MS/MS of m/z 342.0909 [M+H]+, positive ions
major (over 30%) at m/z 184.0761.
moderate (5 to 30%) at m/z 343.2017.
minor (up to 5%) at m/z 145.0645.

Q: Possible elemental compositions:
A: C17H15N3O3S (+0.6 ppm), C14H13F2N3O5 (+3.8 ppm), C15H20NO4PS (-4.2 ppm), C10H15F3N5O3P (-8.3 ppm); 83 CHNOPSFCl formulas within 10 ppm
Q: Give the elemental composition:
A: C17H15N3O3S
Q: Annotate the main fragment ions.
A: 184.0761 C12H10NO+
Q: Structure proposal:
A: OC(=O)c1csc(CNC(=O)c2cn(CC=C)c3ccccc23)n1
Q: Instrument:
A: Bruker timsTOF Pro 2
Q: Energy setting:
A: 20 eV
Q: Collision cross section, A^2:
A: 181.4
